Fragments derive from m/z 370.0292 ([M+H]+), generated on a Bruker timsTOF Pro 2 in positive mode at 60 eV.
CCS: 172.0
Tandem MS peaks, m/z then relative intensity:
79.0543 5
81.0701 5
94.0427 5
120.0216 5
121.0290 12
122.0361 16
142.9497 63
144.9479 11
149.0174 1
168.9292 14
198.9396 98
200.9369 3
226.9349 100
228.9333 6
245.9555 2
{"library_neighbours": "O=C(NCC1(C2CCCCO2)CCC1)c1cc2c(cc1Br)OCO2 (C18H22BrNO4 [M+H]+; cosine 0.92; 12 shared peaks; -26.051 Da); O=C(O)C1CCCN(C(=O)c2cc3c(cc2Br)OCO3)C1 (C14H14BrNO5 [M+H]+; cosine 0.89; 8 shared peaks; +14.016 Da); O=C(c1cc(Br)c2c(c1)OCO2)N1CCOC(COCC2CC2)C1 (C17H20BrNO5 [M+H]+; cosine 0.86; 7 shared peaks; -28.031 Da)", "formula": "C15H16BrNO5", "precursor_ion": "C15H17BrNO5+", "fragments": "226.9349 C8H4BrO3+; 198.9396 C7H4BrO2+; 168.9292 C6H2BrO+; 142.9497 C5H4Br+; 122.0361 C7H6O2+; 121.0290 C7H5O2+; 120.0216 C7H4O2+; 79.0543 C6H7+", "smiles": "O=C(NC1CCC(C(=O)O)CC1)c1cc2c(cc1Br)OCO2"}
